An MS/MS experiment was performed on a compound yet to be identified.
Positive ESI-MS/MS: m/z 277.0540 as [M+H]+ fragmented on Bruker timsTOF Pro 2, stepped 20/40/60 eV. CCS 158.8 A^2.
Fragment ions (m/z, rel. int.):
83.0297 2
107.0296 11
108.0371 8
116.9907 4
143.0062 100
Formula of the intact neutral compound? C14H10ClFN2O. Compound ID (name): 1-[(2-chloro-4-fluorophenyl)methyl]-4-methyl-2-oxo-1,2-dihydropyridine-3-carbonitrile. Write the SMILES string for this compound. c1(Cl)cc(F)ccc1Cn1ccc(C)c(C#N)c1=O.
